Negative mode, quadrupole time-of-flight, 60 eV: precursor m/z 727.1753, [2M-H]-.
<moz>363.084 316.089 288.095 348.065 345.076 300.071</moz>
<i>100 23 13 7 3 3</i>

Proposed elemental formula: C17H20N2O3S2. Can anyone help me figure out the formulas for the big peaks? 363.084 C17H19N2O3S2-.
